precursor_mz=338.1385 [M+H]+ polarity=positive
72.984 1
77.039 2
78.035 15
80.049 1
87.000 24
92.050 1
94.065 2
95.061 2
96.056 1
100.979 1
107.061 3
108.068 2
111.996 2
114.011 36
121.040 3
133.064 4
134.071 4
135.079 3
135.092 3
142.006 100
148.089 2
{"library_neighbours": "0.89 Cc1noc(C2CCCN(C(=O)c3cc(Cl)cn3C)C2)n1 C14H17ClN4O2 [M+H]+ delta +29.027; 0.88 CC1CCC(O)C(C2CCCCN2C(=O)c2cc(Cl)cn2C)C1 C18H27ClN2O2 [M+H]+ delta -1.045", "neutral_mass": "337.1306", "candidate_formulas": "C15H20ClN5O2 (+2.0 ppm), C13H24FN3O2S2 (+5.4 ppm), C16H15N7O2 (+7.4 ppm); 57 CHNOPSFCl formulas within 10 ppm", "formula": "C15H20ClN5O2", "groups": "amide; methoxy; piperidine; aryl chloride", "smiles": "COCc1n[nH]c(C2CCCCN2C(=O)c2cc(Cl)cn2C)n1", "instrument": "Bruker timsTOF Pro 2", "collision_energy": "60 eV", "ccs": "180.5"}
